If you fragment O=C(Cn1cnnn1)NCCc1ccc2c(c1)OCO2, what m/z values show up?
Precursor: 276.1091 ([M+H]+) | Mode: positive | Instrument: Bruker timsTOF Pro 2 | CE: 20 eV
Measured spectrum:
data <- data.frame(mz_values = c(91.0532, 92.0589, 119.0445, 119.0489, 132.0457, 148.0543, 149.0601, 164.0668, 164.0704, 178.0876, 220.1107, 248.1139),
  intensity_values = c(6, 3, 3, 16, 3, 2, 100, 4, 9, 4, 5, 2))
Collision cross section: 157.3
